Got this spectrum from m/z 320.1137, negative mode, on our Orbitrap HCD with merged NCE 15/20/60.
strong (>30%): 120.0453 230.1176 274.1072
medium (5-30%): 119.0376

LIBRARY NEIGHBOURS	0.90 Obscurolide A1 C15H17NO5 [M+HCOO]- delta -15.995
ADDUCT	[M+HCOO]-
CANDIDATE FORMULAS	C13H19F2NOS (-0.2 ppm), C15H17NO4 (-0.9 ppm), C10H18ClN5O2 (+2.2 ppm), C10H20F3NO2S (-4.3 ppm), C8H14FN7O3 (+4.7 ppm); 10 CHNOPSFCl formulas within 5 ppm
FORMULA	C15H17NO4
FRAGMENTS	274.1072 C15H16NO4-, 230.1176 C14H16NO2-, 120.0453 C7H6NO-
CLASS	Benzoyl derivatives
SMILES	CC(O)C=CC1OC(=O)CC1Nc1ccc(C=O)cc1
NAME	Obscurolide A2
